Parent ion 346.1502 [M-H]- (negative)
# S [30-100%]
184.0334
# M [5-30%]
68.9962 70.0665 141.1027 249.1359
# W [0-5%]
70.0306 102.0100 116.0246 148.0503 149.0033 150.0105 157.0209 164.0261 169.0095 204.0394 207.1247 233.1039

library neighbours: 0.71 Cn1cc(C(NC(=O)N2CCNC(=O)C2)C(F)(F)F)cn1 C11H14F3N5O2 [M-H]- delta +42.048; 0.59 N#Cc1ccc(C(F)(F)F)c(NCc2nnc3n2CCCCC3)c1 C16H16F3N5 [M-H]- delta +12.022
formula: C14H20F3N5O2
groups: amide; urea; pyrazole; trifluoromethyl
smiles: CC(=O)N1CCCN(C(=O)NC(c2cnn(C)c2)C(F)(F)F)CC1
instrument: Bruker timsTOF Pro 2
collision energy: 40 eV
ccs: 174.8
